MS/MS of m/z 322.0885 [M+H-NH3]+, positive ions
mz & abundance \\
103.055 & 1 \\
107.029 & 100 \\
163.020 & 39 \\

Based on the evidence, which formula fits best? C19H15FN2O3. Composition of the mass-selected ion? C19H13FNO3+. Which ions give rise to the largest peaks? 163.020 C9H4FO2+; 107.029 C7H4F+. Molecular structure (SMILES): NC(=O)C1Cc2ccccc2CN1C(=O)c1cc2cc(F)ccc2o1. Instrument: Bruker timsTOF Pro 2. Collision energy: 60 eV. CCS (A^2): 177.6.
